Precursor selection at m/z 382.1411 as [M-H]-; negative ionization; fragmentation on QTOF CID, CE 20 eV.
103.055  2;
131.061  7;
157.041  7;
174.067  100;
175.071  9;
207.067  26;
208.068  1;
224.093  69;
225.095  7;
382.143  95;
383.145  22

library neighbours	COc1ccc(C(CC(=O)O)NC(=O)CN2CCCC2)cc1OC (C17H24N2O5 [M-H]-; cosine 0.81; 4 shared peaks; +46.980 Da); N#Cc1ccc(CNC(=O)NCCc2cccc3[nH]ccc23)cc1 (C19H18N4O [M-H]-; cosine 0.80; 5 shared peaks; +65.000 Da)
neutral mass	383.1481
candidate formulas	C11H23F2N9S2 (-0.6 ppm), C20H21N3O5 (+0.7 ppm), C17H28ClF2NO2S (-3.5 ppm), C15H25Cl2F2N5 (+7.5 ppm); 102 CHNOPSFCl formulas within 10 ppm
formula	C20H21N3O5
smiles	COc1ccc(C(CC(=O)O)NC(=O)Cc2n[nH]c3ccccc23)cc1OC
